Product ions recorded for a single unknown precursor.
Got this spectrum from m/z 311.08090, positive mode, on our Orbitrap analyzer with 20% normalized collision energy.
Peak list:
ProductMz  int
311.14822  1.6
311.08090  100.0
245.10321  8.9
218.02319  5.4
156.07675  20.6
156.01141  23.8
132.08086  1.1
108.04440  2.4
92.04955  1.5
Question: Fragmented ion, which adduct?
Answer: [M+H]+
Question: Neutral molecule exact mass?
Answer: 310.0736
Question: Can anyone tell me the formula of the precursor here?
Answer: C12H15N4O4S+
Question: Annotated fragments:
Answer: 218.02319 C6H8N3O4S+; 156.07675 C6H10N3O2+; 156.01141 C6H6NO2S+
Question: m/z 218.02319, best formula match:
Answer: C6H8N3O4S+
Question: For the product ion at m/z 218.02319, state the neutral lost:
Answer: C6H7N
Question: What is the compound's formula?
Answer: C12H14N4O4S
Question: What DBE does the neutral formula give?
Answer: 8
Question: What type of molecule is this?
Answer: Benzene and substituted derivatives / Benzenesulfonamides
Question: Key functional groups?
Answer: methoxy; aniline nitrogen; sulfonamide; benzene ring; pyrimidine
Question: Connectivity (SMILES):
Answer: COc1cc(NS(=O)(=O)c2ccc(N)cc2)nc(OC)n1
Question: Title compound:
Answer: sulfadimethoxine
